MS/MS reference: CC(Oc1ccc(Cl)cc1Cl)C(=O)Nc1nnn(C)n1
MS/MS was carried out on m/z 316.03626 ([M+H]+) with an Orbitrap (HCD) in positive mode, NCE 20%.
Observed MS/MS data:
strong (>30%): 155.08003 154.07220 316.03696 100.06158 126.07725 188.98694
medium (5-30%): 136.06166 155.02712
